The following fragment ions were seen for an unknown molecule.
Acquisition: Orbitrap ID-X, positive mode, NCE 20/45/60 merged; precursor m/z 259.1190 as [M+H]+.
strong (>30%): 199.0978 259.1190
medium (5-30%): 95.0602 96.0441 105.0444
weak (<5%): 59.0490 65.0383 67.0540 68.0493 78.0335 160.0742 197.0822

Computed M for [M+H]+: 259.1190 - 1.0073 = 258.1117
My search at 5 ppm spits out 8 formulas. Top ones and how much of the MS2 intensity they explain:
C13H14N4O2 +0.2 ppm, 100%
C9H19FO7 +0.9 ppm, 54%
C13H22OS2 +2.0 ppm, 8%
C8H15ClN8 +3.5 ppm, 34%
C10H15FN4O3 -4.2 ppm, 47%
The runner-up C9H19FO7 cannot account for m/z 105.0444, which C13H14N4O2 explains as C6H5N2+.
C13H14N4O2 (+0.2 ppm, RDBE 9) gives the best fit to the product ions.
Formulas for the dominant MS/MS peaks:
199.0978 C11H11N4+, loss of C2H4O2
197.0822 C11H9N4+, loss of C2H6O2
105.0444 C6H5N2+, loss of C7H10N2O2
78.0335 C5H4N+, loss of C8H11N3O2
67.0540 C5H7+, loss of C8H8N4O2
The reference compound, COC(=O)C1CCn2c(nnc2-c2cccnc2)C1, has the formula C13H14N4O2.
